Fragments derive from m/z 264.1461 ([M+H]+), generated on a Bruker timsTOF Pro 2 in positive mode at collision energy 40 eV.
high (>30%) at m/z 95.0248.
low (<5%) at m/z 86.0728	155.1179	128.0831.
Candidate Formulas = C9H18FN5O3 (-2.1 ppm), C12H17N5O2 (+2.3 ppm), C11H22ClN3O2 (-4.7 ppm); 8 CHNOPSFCl formulas within 10 ppm
Formula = C12H17N5O2
Smiles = c1cnn(C(C)C)c1C(=O)N(C)Cc1noc(C)n1
